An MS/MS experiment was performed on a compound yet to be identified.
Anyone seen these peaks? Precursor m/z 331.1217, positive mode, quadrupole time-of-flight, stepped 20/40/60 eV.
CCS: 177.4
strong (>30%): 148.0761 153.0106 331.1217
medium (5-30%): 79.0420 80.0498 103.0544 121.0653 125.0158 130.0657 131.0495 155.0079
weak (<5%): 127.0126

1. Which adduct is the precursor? [M+H]+
2. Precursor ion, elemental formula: C18H20ClN2O2+
3. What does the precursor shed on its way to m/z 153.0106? C10H14N2O
4. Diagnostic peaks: 125.0158 = chlorobenzyl
5. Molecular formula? C18H19ClN2O2
6. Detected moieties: amide; benzene ring; pyridine; aryl chloride
7. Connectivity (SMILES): Cc1ccc(C(=O)N(C)C2CCOC2c2cccnc2)c(Cl)c1
